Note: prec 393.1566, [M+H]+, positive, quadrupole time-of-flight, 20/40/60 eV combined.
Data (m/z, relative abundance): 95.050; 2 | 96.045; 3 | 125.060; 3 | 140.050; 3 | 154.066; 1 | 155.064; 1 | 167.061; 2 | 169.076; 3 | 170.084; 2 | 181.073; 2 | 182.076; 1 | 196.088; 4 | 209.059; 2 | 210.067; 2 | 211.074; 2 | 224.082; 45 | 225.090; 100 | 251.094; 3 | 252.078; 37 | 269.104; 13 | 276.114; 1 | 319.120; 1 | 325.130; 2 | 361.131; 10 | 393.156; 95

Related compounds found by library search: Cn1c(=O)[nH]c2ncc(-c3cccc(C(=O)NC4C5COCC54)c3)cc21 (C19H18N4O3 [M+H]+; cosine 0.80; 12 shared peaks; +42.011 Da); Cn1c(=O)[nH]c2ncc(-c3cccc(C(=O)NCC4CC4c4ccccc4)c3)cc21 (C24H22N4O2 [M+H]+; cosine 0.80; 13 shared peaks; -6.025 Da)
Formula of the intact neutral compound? C21H20N4O4
Which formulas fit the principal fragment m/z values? 361.131 C20H17N4O3+; 269.104 C14H13N4O2+; 252.078 C14H10N3O2+; 251.094 C14H11N4O+; 224.082 C13H10N3O+; 196.088 C12H10N3+; 125.060 C7H9O2+; 96.045 C5H6NO+
Predicted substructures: amide, methoxy, benzene ring, pyridine, furan, imidazole
What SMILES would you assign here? COCC(NC(=O)c1cccc(-c2c[nH]c3nc(=O)n(C)c-3c2)c1)c1ccco1
